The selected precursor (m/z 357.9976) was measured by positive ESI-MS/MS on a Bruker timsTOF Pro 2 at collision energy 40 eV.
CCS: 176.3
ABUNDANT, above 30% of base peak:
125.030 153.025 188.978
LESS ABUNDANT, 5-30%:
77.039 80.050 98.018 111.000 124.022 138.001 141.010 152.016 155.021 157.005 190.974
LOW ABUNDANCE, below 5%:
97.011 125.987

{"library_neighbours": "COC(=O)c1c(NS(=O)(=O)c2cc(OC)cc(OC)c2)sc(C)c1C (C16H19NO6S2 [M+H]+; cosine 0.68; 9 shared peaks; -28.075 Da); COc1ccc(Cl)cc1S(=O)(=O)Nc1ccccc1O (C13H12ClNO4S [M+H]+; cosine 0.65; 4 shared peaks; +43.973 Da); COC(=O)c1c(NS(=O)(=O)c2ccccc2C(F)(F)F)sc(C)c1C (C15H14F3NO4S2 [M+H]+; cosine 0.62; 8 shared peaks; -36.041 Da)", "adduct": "[M+H-CH3OH]+", "formula": "C15H16ClNO5S2", "fragments": "188.978 C7H6ClO2S+, 153.025 C7H7NOS+, 152.016 C7H6NOS+, 141.010 C7H6ClO+, 138.001 C6H4NOS+, 125.030 C6H7NS+, 124.022 C6H6NS+, 111.000 C6H4Cl+", "groups": "ester, methoxy, sulfonamide, benzene ring, thiophene, aryl chloride", "smiles": "COC(=O)c1c(NS(=O)(=O)c2ccc(OC)c(Cl)c2)sc(C)c1C"}
